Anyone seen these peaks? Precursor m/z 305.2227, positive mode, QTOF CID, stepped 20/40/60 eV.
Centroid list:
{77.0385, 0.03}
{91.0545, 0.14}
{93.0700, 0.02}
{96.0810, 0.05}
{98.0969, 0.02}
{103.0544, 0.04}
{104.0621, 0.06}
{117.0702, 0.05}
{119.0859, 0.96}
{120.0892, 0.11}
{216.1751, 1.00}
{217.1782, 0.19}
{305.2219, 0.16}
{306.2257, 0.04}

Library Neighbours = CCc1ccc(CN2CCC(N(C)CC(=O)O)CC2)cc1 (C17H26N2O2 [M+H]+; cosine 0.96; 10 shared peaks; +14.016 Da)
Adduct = [M+H]+
Candidate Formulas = C18H28N2O2 (+1.1 ppm), C15H29FN2O3 (-2.6 ppm), C11H25FN8O (+6.2 ppm); 10 CHNOPSFCl formulas within 10 ppm
Formula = C18H28N2O2
Smiles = CCc1cccc(CN2CCCC(N(C)CC(=O)O)CC2)c1
